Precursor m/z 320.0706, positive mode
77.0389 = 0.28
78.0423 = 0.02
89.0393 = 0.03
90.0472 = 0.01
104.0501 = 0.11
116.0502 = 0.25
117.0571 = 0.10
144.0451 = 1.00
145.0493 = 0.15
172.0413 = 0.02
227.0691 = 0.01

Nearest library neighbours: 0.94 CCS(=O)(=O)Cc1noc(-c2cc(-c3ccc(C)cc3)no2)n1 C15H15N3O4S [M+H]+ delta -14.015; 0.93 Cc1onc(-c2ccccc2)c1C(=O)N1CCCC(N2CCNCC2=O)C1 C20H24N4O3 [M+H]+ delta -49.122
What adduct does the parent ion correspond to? [M+H]+
Identify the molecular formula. C14H13N3O4S
Signature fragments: 77.0389 = phenyl
Unsaturation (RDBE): 10
Structure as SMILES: CCS(=O)(=O)Cc1noc(-c2cc(-c3ccccc3)no2)n1
Which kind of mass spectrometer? Bruker timsTOF Pro 2
Which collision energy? 40 eV
Collision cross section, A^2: 174.2
